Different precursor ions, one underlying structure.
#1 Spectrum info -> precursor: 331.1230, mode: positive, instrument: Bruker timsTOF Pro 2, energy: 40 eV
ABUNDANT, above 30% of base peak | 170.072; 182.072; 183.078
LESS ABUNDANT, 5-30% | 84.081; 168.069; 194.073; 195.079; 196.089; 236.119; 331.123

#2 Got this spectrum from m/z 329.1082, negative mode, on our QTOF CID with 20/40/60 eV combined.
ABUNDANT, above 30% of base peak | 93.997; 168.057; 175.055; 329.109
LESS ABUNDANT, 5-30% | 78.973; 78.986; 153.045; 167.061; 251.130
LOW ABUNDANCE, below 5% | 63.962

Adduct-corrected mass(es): 330.1157 from 331.1230 as [M+H]+; 330.1155 from 329.1082 as [M-H]-.
- Molecular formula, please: C16H18N4O2S
- What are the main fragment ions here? from the [M-H]- precursor, 175.055 C6H11N2O2S-; 168.057 C10H6N3-; 93.997 CH4NO2S-; 78.986 CH3O2S-; 78.973 HNO2S-
- Name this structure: N-[1-(3-cyanoquinolin-4-yl)piperidin-3-yl]methanesulfonamide
- Enter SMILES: C1CCN(c2c(C#N)cnc3ccccc23)CC1NS(C)(=O)=O
